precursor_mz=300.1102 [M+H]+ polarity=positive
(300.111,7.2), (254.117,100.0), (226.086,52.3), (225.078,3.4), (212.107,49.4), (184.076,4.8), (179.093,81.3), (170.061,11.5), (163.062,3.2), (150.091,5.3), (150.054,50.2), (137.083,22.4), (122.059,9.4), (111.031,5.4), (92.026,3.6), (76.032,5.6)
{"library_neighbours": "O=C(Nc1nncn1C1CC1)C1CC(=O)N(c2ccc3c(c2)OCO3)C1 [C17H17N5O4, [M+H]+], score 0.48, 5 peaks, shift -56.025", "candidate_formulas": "C14H13N5O3 (+3.6 ppm), C12H15F2N5S (+4.3 ppm), C9H14ClN9O (+6.5 ppm), C9H19F2N5S2 (-6.9 ppm), C11H23ClNO4P (-8.0 ppm); 34 CHNOPSFCl formulas within 10 ppm", "formula": "C14H13N5O3", "neutral_losses": "NO2 (a nitro radical) to 254.117", "rdbe": "11", "smiles": "CCCc1cc(Oc2cccc([N+](=O)[O-])c2)n2ncnc2n1", "instrument": "Bruker timsTOF Pro 2", "collision_energy": "40 eV", "ccs": "173.1"}
